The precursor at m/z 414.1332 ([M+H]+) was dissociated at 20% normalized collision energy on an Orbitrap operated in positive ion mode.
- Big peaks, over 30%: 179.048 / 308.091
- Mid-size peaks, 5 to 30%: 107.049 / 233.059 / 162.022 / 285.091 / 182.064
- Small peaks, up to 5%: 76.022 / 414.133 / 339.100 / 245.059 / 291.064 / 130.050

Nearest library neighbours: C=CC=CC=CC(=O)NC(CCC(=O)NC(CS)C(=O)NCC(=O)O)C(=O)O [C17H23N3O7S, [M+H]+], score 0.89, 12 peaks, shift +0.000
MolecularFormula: C17H23N3O7S
Key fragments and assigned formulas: 308.091 C10H18N3O6S+; 285.091 C12H17N2O4S+; 233.059 C8H13N2O4S+; 182.064 C9H12NOS+; 179.048 C5H11N2O3S+; 162.022 C5H8NO3S+; 107.049 C7H7O+
Identify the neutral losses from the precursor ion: C5H7NO3 (pyroglutamic acid) to 285.091
What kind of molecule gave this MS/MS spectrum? Organic acids and derivatives / Carboxylic acids and derivatives
SMILES: c1cc(CSCC(NC(=O)CCC(N)C(=O)O)C(=O)NCC(=O)O)ccc1O
Which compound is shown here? S-(4-Hydroxybenzyl)glutathione
In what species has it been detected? Gastrodia elata
